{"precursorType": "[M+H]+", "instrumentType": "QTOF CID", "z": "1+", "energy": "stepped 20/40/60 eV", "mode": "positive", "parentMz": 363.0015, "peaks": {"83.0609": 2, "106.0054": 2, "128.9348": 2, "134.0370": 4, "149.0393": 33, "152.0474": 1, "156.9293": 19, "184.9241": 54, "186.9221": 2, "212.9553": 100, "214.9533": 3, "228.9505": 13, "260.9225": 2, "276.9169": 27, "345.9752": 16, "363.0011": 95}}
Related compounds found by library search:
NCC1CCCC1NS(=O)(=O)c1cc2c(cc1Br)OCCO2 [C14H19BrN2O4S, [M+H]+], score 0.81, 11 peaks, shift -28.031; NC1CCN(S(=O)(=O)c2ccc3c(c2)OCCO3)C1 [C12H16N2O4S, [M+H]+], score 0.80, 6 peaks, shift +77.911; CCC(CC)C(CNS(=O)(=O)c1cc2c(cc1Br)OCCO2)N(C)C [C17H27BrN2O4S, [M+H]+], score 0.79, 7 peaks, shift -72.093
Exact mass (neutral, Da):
361.9936
Top-ranked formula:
C12H15BrN2O4S
Enter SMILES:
NC1CCN(S(=O)(=O)c2cc3c(cc2Br)OCCO3)C1
